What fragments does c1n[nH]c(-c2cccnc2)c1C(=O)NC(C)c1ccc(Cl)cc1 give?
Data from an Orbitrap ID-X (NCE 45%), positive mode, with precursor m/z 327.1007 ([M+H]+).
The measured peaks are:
over 30% at m/z 139.0310 [C8H8Cl+],172.0506 [C9H6N3O+],189.0772 [C9H9N4O+].
5 to 30% at m/z 103.0543 [C8H7+],118.0652 [C8H8N+],146.0714 [C8H8N3+],174.0664 [C9H8N3O+],327.1001 [C17H16ClN4O+].
up to 5% at m/z 91.0543 [C7H7+],116.0496 [C8H6N+],117.0574 [C8H7N+],134.0601 [C8H8NO+],145.0636 [C8H7N3+],171.0667 [C9H7N4+],187.0616 [C9H7N4O+].
